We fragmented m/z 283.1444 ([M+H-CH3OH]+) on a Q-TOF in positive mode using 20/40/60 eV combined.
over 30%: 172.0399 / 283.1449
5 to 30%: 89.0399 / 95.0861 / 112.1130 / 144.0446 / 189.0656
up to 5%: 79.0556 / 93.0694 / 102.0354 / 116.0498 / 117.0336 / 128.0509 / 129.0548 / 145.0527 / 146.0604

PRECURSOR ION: C17H19N2O2+
FORMULA: C18H22N2O3
RDBE: 9
SMILES: COC1(CNC(=O)c2c[nH]c(=O)c3ccccc23)CCCCC1
NAME: N-[(1-methoxycyclohexyl)methyl]-1-oxo-1,2-dihydroisoquinoline-4-carboxamide
